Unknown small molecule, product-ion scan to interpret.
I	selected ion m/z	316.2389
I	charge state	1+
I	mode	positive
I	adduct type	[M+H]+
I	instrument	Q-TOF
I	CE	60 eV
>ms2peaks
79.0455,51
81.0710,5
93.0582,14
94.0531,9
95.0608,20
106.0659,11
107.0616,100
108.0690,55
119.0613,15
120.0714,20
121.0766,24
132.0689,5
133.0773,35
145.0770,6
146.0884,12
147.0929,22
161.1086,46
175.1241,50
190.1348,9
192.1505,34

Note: [M+H]+ assumed; M = 316.2389 - 1.0073 = 315.2316 Da.
Accurate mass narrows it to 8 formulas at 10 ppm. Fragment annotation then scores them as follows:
C19H29N3O +1.8 ppm, 85%
C9H27F2N9O +3.0 ppm, 21%
C12H26FN9 +6.7 ppm, 51%
C16H33N3OS -8.9 ppm, 31%
Chosen: C19H29N3O. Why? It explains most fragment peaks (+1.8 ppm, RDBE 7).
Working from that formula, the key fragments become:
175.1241 C11H15N2+, loss of C8H15NO
161.1086 C10H13N2+, loss of C9H17NO
133.0773 C8H9N2+, loss of C11H21NO
108.0690 C6H8N2+, loss of C13H22NO
107.0616 C6H7N2+, loss of C13H23NO
Likely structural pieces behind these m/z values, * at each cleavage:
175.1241 *CC1CCN(c2ccncc2)CC1
161.1086 *C1CCN(c2ccncc2)CC1
Record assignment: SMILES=O=C(CCC1CCCC1)NCC1CCN(c2ccncc2)CC1; formula=C19H29N3O
